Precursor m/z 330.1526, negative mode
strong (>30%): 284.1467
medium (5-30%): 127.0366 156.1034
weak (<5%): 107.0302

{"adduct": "[M+HCOO]-", "formula": "C15H21F2NO2", "precursor_ion": "C16H22F2NO4-", "name": "2-(3,4-difluorophenyl)-N-(1-hydroxy-4,4-dimethylpentan-2-yl)acetamide", "smiles": "c1cc(CC(=O)NC(CO)CC(C)(C)C)cc(F)c1F", "instrument": "Bruker timsTOF Pro 2", "collision_energy": "20/40/60 eV combined", "ccs": "175.5"}
